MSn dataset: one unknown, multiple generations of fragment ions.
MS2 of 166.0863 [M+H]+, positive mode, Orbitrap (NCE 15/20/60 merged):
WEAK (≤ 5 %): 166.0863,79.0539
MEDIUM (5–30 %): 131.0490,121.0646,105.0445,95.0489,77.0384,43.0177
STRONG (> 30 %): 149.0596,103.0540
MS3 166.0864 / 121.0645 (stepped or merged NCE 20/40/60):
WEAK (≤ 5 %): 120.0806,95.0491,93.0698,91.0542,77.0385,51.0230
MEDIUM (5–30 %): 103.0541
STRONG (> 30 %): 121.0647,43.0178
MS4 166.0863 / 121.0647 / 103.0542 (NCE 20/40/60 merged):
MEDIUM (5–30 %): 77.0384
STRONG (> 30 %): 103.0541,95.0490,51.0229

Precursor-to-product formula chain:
C9H12NO2+, minus CH3NO gives C8H9O+, minus H2O gives C8H7+
1. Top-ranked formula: C9H11NO2
2. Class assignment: Organic acids and derivatives > Carboxylic acids and derivatives
3. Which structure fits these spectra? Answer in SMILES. OC(=O)C(C)(N)c1ccccc1
